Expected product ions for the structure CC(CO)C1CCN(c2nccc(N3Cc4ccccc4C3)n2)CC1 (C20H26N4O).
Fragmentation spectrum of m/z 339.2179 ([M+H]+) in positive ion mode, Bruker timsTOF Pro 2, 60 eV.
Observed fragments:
(225.1139 100) [C13H13N4+],(196.0876 44) [C12H10N3+],(169.0765 26) [C11H9N2+],(118.0656 20) [C8H8N+],(239.1298 19) [C14H15N4+],(208.0874 17) [C13H10N3+],(251.1302 16) [C15H15N4+],(213.1141 15) [C12H13N4+]
